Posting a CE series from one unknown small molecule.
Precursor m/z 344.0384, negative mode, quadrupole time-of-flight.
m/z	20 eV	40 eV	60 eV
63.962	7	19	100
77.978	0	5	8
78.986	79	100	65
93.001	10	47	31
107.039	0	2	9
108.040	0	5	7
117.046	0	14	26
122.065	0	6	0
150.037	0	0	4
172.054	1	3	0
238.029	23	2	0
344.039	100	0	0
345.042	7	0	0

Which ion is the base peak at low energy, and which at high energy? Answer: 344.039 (C12H14N3O5S2-) and 63.962 (O2S-), respectively.
ADDUCT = [M-H]-
FRAGMENTS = 238.029 C9H8N3O3S-, 117.046 C7H5N2-, 93.001 C2H5O2S-, 78.986 CH3O2S-, 63.962 O2S-
FORMULA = C12H15N3O5S2
NAME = 3-methanesulfonyl-N-(2-methanesulfonylethyl)imidazo[1,5-a]pyridine-1-carboxamide
SMILES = CS(=O)(=O)CCNC(=O)c1nc(S(C)(=O)=O)n2ccccc12
